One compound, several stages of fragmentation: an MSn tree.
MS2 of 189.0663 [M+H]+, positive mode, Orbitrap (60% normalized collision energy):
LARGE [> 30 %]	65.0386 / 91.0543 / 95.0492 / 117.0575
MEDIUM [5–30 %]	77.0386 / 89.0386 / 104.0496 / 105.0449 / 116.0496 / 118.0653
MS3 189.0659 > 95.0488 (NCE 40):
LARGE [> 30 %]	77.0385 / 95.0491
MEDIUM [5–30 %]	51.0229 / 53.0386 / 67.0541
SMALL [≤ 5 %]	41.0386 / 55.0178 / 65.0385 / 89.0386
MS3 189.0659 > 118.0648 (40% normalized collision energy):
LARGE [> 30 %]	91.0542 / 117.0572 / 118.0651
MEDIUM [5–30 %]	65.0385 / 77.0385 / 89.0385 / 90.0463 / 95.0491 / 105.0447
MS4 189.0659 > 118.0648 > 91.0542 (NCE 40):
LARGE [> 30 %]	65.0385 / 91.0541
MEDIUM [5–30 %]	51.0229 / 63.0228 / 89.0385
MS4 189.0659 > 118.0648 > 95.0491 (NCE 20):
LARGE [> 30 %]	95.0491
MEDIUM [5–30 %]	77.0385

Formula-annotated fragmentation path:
C10H9N2O2+ -(C4H2N2O)-> C6H7O+
Formula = C10H8N2O2
Name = 4-(1H-Pyrazol-1-yl)benzoic acid
Smiles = O=C(O)c1ccc(-n2cccn2)cc1
